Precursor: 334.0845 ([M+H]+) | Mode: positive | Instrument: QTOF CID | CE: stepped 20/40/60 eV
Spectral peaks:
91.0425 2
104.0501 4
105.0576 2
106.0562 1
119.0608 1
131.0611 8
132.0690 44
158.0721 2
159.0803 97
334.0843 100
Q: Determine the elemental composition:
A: C13H14F3N3O2S
Q: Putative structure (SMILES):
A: O=S(=O)(CCCC(F)(F)F)Nc1cccc(-n2ccnc2)c1
